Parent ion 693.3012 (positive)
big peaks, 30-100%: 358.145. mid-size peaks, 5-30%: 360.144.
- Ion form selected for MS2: [2M+Na]+
- Neutral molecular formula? C18H25NO3S
- Instrument: Bruker timsTOF Pro 2
- Collision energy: 40 eV
- Collision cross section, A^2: 274.1
